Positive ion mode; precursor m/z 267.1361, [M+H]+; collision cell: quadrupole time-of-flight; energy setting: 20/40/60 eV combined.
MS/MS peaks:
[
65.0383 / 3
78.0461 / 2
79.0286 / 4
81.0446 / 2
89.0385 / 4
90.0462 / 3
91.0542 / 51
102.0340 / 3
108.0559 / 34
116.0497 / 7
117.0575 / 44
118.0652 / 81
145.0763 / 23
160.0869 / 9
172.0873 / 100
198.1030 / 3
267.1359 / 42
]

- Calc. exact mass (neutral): 266.1280
- Key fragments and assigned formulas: 172.0873 C10H10N3+, 118.0652 C8H8N+, 117.0575 C8H7N+, 108.0559 C5H6N3+, 91.0542 C7H7+
- Annotate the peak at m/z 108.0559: C5H6N3+
- Precursor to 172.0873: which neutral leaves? C4H5N3
- Telltale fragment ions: 91.0542 = benzyl/tropylium
- Assigned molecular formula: C14H14N6
- Degree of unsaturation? 11
- Candidate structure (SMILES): Cc1cc(CNc2ncccn2)ccc1-n1cncn1
